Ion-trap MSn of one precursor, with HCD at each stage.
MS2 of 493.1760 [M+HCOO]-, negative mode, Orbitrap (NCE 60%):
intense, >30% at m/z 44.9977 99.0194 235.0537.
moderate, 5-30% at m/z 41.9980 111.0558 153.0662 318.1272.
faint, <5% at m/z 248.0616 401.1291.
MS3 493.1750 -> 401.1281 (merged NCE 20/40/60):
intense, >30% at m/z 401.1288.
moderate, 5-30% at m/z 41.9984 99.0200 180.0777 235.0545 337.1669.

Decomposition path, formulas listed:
C22H29N4O7S- -(C3H8O3)-> C19H21N4O4S-
1. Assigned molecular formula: C21H28N4O5S
2. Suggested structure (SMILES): CCOC(=O)CNC(=O)NC1CCN(C2=NS(=O)(=O)C(c3ccc(C)cc3)=C2C)CC1
3. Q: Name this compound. ETHYL N-({1-[4-METHYL-5-(4-METHYLPHENYL)-1,1-DIOXIDO-3-ISOTHIAZOLYL]-4-PIPERIDINYL}CARBAMOYL)GLYCINATE
